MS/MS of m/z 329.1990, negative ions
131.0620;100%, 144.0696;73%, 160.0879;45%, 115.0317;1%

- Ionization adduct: [M-H]-
- exact_mass_neutral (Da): 330.2056
- Top-ranked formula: C18H26N4O2
- Functional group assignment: urea; benzene ring; imidazole
- Translate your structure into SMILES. Cc1cccc2[nH]c(CNC(=O)NCCCC3CCCCO3)nc12
- Instrument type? Bruker timsTOF Pro 2
- Collision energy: 60 eV
- Collision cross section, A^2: 179.3
